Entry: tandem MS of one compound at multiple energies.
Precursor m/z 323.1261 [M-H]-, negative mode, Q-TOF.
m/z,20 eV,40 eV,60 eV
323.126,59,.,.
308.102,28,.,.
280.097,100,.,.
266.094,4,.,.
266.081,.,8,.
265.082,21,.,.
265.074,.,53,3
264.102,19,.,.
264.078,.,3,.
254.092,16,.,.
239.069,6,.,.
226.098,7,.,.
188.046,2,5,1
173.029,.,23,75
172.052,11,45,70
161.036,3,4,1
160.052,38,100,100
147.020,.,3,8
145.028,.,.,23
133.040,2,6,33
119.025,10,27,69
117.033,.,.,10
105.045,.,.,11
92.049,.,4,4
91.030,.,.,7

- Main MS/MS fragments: 308.102 C15H12N6O2-; 265.082 C13H9N6O-; 172.052 C9H6N3O-; 160.052 C8H6N3O-; 133.040 C7H5N2O-; 119.025 C6H3N2O-; 105.045 C6H5N2-
- Proposed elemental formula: C16H16N6O2
- Annotation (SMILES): N(C(=O)c1ccc(C)nc1)c1ccc(OC)c(-n2nnnc2C)c1
- Compound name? N-[4-methoxy-3-(5-methyl-1H-1,2,3,4-tetrazol-1-yl)phenyl]-6-methylpyridine-3-carboxamide
